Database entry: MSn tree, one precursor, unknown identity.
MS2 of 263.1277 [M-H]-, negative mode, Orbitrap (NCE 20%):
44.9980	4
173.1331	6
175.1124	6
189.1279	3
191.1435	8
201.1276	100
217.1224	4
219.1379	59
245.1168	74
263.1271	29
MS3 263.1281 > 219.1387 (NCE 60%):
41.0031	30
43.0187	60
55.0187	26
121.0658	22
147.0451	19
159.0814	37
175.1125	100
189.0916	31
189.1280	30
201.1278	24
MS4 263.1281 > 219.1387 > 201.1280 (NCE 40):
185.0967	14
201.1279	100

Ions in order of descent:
C15H19O4- -(CO2)-> C14H19O2- -(H2O)-> C14H17O-
{"formula": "C15H20O4", "class": "Prenol lipids / Terpene lactones", "smiles": "C1(=O)OC(O)C2=C1CC(C)=C1CC(C)(C)CC1C2O", "name": "Blennin B", "reported_from": "Lactarius blennius"}
